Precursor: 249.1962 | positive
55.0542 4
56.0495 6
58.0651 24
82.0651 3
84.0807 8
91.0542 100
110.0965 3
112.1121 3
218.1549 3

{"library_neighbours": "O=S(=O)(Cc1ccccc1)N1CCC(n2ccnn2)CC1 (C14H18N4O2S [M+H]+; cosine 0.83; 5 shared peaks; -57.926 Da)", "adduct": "[M+H]+", "candidate_formulas": "C15H24N2O (+0.2 ppm), C12H25FN2O2 (-4.4 ppm)", "formula": "C15H24N2O", "precursor_ion": "C15H25N2O+", "neutral_losses": "CH5N (methylamine) to 218.1549", "groups": "secondary amine; tertiary amine; benzene ring; piperidine", "smiles": "CNCCN1CCC(OCc2ccccc2)CC1", "instrument": "Orbitrap ID-X", "collision_energy": "NCE 60"}
